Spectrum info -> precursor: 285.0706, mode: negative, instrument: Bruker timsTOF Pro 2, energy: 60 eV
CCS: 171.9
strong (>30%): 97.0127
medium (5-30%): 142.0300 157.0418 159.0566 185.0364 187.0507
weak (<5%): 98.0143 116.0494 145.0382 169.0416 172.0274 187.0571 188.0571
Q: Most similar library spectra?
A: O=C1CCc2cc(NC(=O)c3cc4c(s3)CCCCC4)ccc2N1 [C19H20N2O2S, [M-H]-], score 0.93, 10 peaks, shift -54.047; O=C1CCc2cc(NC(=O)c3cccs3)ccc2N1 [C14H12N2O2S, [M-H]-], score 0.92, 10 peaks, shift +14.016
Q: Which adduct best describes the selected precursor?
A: [M-H]-
Q: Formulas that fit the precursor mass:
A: C9H13F3N2O5 (+0.8 ppm), C15H14N2O2S (+1.0 ppm), C10H17F2O5P (-1.0 ppm), C12H15FN2O3S (-3.0 ppm), C7H13ClF2N6O2 (+7.8 ppm); 44 CHNOPSFCl formulas within 10 ppm
Q: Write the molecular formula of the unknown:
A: C15H14N2O2S
Q: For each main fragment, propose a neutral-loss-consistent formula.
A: 187.0507 C10H7N2O2-, 159.0566 C9H7N2O-, 157.0418 C9H5N2O-, 142.0300 C9H4NO-, 97.0127 C5H5S-
Q: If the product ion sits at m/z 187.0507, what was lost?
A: C5H6S
Q: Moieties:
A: amide, lactam, benzene ring, thiophene
Q: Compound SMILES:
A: Cc1ccc(C(=O)Nc2ccc3c(c2)CCC(=O)N3)s1
